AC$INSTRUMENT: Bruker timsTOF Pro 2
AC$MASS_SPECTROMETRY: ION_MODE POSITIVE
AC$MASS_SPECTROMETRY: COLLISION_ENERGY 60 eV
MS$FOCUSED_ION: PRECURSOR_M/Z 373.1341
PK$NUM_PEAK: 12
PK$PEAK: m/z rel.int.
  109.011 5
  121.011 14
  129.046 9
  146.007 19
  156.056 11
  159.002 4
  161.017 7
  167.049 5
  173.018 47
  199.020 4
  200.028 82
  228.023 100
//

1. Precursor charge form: [M+H]+
2. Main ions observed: 228.023 C11H6N3OS+; 200.028 C10H6N3S+
3. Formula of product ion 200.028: C10H6N3S+
4. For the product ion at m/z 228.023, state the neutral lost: C7H15NO2
5. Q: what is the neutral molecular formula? C18H20N4O3S
6. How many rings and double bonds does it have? 11
7. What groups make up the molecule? ester, amide, methoxy, thiophene, pyrazole, pyrimidine
8. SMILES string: CCC(CC)(NC(=O)c1cnn2c(-c3cccs3)ccnc12)C(=O)OC
